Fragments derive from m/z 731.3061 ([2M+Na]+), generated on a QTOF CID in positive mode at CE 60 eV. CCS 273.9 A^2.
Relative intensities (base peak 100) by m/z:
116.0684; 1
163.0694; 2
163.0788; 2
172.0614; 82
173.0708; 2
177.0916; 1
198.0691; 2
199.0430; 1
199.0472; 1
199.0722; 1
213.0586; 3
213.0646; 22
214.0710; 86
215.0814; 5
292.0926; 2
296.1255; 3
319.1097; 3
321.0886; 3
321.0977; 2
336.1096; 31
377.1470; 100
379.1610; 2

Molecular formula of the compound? C20H22N2O4
Annotated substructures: amide, methoxy, benzene ring
Which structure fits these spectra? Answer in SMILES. C=CCc1cc(OC)ccc1OCC(=O)Nc1cccc(C(=O)NC)c1
